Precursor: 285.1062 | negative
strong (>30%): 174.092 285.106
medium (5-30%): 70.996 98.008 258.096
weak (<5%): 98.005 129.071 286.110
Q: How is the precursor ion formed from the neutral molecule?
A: [M-H]-
Q: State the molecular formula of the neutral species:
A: C16H18N2OS
Q: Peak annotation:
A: 258.096 C15H16NOS-, 174.092 C11H12NO-, 98.008 C4H4NS-
Q: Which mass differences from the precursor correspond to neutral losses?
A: CHN (hydrogen cyanide) to 258.096
Q: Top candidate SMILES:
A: Cc1ncsc1CNC(=O)C1CCc2ccccc2C1
Q: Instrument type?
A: Bruker timsTOF Pro 2
Q: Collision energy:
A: stepped 20/40/60 eV
Q: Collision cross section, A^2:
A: 172.7
